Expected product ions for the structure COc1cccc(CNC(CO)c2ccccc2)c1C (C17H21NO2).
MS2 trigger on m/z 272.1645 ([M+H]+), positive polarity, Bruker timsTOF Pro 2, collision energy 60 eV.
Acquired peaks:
77.0393	999	C6H5+
79.0549	476	C6H7+
91.0549	122	C7H7+
102.0472	28	C8H6+
103.0547	583	C8H7+
105.0705	488	C8H9+
